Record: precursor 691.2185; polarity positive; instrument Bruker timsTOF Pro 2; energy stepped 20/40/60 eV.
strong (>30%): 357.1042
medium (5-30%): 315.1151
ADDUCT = [2M+Na]+
FORMULA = C17H19FN2O2S
